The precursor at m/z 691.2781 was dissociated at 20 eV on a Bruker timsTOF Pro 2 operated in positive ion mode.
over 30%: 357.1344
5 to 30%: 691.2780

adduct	[2M+Na]+
formula	C16H19FN4O3
